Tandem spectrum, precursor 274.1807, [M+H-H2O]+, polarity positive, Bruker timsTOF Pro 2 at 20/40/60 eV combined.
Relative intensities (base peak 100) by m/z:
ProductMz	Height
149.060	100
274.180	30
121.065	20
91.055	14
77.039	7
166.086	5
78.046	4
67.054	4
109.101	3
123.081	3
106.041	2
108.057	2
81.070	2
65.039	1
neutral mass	291.1834
precursor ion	C17H24NO2+
fragments	149.060 C9H9O2+; 121.065 C8H9O+; 91.055 C7H7+
diagnostic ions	77.039 = phenyl
formula	C17H25NO3
rdbe	6
groups	amide, alcohol, methoxy, benzene ring
smiles	c1(OC)ccc(C(=O)NCC2(O)CCCCCC2)c(C)c1
name	N-[(1-hydroxycycloheptyl)methyl]-4-methoxy-2-methylbenzamide
